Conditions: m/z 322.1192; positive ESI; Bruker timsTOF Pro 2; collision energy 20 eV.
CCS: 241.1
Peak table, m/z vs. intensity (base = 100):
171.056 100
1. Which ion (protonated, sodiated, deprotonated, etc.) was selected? [M+H]+
2. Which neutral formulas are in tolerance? C18H15N3O3 (+1.8 ppm), C10H20ClN7OS (-6.0 ppm), C8H16ClF4N7 (+8.5 ppm); 52 CHNOPSFCl formulas within 10 ppm
3. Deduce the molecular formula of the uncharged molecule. C18H15N3O3
4. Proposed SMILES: Cc1ccc(C(=O)O)cc1NC(=O)c1ccccc1-n1cccn1
